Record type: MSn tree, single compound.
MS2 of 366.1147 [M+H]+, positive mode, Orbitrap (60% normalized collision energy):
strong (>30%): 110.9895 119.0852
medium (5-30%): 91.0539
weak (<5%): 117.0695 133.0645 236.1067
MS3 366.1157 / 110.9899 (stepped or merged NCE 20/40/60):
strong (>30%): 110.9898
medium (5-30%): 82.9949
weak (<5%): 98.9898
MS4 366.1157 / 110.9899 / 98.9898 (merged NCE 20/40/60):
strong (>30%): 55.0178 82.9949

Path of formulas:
C21H20NO3S+, minus C16H17NO2 gives C5H3OS+, minus C gives C4H3OS+
Formula	C21H19NO3S
Smiles	Cc1ccc(C(=O)COc2cccc(NC(=O)c3cccs3)c2)cc1C
